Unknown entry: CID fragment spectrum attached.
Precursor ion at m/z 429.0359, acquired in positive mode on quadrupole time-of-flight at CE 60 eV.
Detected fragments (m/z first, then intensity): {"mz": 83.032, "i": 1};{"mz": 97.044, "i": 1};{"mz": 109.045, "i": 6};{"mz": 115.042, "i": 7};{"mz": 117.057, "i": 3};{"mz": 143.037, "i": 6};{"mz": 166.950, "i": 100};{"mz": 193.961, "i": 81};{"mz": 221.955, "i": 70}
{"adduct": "[M+H]+", "formula": "C19H14BrFN4O2", "smiles": "O=C(NCc1nc(Cc2ccccc2F)no1)c1cc2cc(Br)ccc2[nH]1", "name": "5-bromo-N-({3-[(2-fluorophenyl)methyl]-1,2,4-oxadiazol-5-yl}methyl)-1H-indole-2-carboxamide"}
